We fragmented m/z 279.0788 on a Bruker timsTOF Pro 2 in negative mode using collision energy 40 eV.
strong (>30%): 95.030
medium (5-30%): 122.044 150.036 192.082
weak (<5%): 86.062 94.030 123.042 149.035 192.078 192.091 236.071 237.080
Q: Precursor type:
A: [M-H]-
Q: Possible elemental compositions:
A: C13H13FN2O4 (+0.5 ppm), C13H16ClF3O (+6.8 ppm), C11H12F4N2O2 (+9.2 ppm); 36 CHNOPSFCl formulas within 10 ppm
Q: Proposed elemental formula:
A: C13H13FN2O4
Q: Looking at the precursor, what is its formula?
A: C13H12FN2O4-
Q: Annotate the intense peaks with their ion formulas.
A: 192.082 C11H11FNO-, 150.036 C8H5FNO-, 95.030 C6H4F-
Q: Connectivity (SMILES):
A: NC(=O)C(NC(=O)C1CC1C(=O)O)c1ccc(F)cc1
